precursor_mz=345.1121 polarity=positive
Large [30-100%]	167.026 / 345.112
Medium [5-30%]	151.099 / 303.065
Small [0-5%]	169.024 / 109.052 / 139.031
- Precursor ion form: [M+H]+
- Elemental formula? C17H17ClN4O2
- Structural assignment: CC(C)n1cc(C#N)c(NC(=O)C2CCOc3ccc(Cl)cc32)n1
- Instrument: Bruker timsTOF Pro 2
- CE: 20 eV
- Collision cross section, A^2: 182.8
